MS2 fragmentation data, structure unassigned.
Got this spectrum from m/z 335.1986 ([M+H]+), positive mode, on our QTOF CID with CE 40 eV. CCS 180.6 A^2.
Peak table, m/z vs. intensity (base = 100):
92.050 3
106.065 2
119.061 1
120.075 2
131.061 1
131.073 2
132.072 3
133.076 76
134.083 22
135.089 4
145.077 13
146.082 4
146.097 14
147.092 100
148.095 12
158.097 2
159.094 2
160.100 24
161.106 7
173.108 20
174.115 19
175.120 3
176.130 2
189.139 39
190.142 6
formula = C19H22N6
smiles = CC1CN(C)c2ccccc2N(Cc2nnnn2-c2ccccc2)C1
name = 1,3-dimethyl-5-[(1-phenyl-1H-1,2,3,4-tetrazol-5-yl)methyl]-2,3,4,5-tetrahydro-1H-1,5-benzodiazepine
